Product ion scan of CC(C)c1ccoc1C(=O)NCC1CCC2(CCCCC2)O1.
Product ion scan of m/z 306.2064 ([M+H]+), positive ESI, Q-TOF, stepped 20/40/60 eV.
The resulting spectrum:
# MID (5-30%)
79.055 [C6H7+], 91.055 [C7H7+], 109.029 [C6H5O2+], 154.087 [C8H12NO2+]
# HIGH (30-100%)
135.117 [C10H15+], 137.060 [C8H9O2+], 288.196 [C18H26NO2+], 306.207 [C18H28NO3+]
Collision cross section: 174.6
